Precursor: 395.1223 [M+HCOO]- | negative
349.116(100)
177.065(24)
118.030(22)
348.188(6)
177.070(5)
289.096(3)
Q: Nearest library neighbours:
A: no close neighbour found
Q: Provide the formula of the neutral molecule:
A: C18H17F3N2O2
Q: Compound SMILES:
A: O=C(Cc1cccnc1)N1CC(O)CC1c1ccccc1C(F)(F)F
Q: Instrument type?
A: Bruker timsTOF Pro 2
Q: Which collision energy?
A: 20/40/60 eV combined
Q: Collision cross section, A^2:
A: 184.5
